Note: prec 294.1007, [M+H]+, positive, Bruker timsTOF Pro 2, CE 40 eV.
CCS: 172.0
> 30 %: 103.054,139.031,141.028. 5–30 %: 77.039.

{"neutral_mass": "293.0931", "formula": "C14H16ClN3O2", "diagnostic_ions": "77.039 = phenyl", "smiles": "n1oc(CCC(=O)NC(C)c2ccc(Cl)cc2)nc1C", "name": "N-[(1R)-1-(4-chlorophenyl)ethyl]-3-(3-methyl-1,2,4-oxadiazol-5-yl)propanamide"}
